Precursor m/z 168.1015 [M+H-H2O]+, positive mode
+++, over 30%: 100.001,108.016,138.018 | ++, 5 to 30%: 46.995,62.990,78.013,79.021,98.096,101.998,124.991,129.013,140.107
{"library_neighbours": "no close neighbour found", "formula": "C9H15NO3", "precursor_ion": "C9H14NO2+", "smiles": "CC(=O)NC(C(=O)O)C1CCCC1", "name": "2-acetamido-2-cyclopentylacetic acid", "instrument": "Orbitrap ID-X", "collision_energy": "merged NCE 15/20/60"}
